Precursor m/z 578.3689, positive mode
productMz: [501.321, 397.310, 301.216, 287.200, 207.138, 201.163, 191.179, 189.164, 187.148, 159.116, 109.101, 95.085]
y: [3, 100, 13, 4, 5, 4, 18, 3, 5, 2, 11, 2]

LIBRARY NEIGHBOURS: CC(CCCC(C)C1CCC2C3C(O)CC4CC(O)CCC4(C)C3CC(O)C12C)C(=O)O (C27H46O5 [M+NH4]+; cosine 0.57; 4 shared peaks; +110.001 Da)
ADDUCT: [M+NH4]+
FORMULA: C32H48O8
CLASS: Prenol lipids / Triterpenoids
SMILES: CC(=O)OC1CC2C3(C)CCC(OC(=O)CC(=O)O)C(C)(C)C3CCC2(C)C2(C)CCC(C3(C)CCC(=O)O3)C12
REPORTED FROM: Betula pendula
INSTRUMENT: Orbitrap ID-X
COLLISION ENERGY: NCE 20
